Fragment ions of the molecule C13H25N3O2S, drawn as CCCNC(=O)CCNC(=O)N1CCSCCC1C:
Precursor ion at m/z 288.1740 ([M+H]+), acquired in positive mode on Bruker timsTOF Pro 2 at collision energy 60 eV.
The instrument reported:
mass_to_charge: [132.0859,116.0167,115.0575,114.0918,104.0169,98.0240,88.0220,87.0265,85.0108,81.0702,76.0218,73.0111,70.0292,61.0107]
ab: [0.06,0.11,0.11,0.05,1.00,0.02,0.15,0.17,0.03,0.02,0.14,0.02,0.18,0.03]
CCS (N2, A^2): 171.1
